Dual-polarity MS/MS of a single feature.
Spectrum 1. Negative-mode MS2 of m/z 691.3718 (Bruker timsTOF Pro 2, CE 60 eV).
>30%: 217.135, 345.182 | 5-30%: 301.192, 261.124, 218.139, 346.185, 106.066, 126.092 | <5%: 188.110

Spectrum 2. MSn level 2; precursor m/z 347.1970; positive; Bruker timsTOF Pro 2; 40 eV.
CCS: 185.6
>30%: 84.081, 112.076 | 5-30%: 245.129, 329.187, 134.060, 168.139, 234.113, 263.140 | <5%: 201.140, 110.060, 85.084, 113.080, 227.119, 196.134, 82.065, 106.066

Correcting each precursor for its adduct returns 346.1895 from 691.3718 as [2M-H]-, 346.1897 from 347.1970 as [M+H]+.
{"formula": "C19H26N2O4", "fragments": "from the [2M-H]- precursor, 345.182 C19H25N2O4-, 301.192 C18H25N2O2-, 261.124 C14H17N2O3-, 217.135 C13H17N2O-, 106.066 C7H8N-", "smiles": "CCC(C)C(=O)N1CCCC(C(=O)Nc2cc(C(=O)O)ccc2C)C1"}
